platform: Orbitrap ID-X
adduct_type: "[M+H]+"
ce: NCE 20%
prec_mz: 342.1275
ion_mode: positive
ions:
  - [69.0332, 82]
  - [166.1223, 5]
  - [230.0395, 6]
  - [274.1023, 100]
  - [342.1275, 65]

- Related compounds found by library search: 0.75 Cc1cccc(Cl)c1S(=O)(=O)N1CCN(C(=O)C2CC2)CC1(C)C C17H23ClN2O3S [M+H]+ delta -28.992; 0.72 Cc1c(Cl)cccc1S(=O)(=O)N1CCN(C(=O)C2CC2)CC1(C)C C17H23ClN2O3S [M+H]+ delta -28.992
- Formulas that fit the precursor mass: C15H20FN3O3S (-2.1 ppm), C17H21ClFNO3 (+2.4 ppm), C15H23ClF3NS (+3.1 ppm), C9H20ClN7O5 (-3.6 ppm), C17H24ClNO2S (-4.1 ppm); 31 CHNOPSFCl formulas within 5 ppm
- Proposed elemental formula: C15H20FN3O3S
- Assign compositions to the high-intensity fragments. 274.1023 C11H17FN3O2S+, 230.0395 C8H9FN3O2S+, 166.1223 C10H16NO+, 69.0332 C4H5O+
- Compound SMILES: C1CN(S(=O)(=O)c2cncc(F)c2)C(C)(C)CN1C(=O)C1CC1
